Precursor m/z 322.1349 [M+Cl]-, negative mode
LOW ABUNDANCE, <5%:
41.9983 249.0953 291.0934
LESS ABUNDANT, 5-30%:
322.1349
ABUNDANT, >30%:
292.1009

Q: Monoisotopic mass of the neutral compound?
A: 287.1653
Q: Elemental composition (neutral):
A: C11H22BN3O5
Q: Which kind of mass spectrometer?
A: Orbitrap ID-X
Q: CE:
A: 45% (normalized)
